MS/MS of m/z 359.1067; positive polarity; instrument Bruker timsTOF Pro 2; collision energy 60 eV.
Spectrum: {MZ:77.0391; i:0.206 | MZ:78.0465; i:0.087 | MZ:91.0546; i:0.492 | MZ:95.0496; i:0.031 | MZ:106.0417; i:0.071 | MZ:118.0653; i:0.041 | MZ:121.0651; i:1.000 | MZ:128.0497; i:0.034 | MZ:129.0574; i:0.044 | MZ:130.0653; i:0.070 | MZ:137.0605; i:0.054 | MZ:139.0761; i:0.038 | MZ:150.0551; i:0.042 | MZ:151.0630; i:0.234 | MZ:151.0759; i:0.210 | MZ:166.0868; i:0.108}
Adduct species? [M+H]+
What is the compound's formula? C18H18N2O4S
Structure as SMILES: COc1ccc(CNS(=O)(=O)c2cnc3ccccc3c2)c(OC)c1
